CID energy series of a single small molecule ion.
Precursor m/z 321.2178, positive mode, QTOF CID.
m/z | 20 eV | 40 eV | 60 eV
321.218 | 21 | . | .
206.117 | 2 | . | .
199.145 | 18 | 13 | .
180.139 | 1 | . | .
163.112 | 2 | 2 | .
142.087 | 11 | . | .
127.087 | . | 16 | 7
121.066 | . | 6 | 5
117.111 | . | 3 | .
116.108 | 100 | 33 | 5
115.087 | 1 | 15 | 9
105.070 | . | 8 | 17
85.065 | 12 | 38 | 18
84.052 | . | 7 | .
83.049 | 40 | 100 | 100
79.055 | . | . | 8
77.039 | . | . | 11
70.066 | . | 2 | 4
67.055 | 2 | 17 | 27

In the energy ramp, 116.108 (C6H14NO+) starts as the base peak and 83.049 (C5H7O+) ends as it.
1. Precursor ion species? [M+H]+
2. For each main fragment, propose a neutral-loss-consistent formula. 199.145 C10H19N2O2+; 142.087 C7H12NO2+; 127.087 C6H11N2O+; 116.108 C6H14NO+; 115.087 C5H11N2O+; 105.070 C8H9+; 85.065 C5H9O+; 83.049 C5H7O+
3. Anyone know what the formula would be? C18H28N2O3
4. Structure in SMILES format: Cc1cccc(C)c1OCC(C)NC(=O)N(C)C1CCOCC1
